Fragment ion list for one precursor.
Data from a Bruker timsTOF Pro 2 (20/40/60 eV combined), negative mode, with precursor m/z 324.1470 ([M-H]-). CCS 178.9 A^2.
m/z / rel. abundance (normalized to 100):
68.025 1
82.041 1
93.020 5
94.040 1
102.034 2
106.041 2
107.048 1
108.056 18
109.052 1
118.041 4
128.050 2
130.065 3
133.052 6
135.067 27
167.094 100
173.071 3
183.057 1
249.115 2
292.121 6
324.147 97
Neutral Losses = CH4O (methanol) to 292.121
Formula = C17H19N5O2
Smiles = C1(c2ncn[nH]2)CC(OC)CN1C(=O)CCc1ccc(C#N)cc1
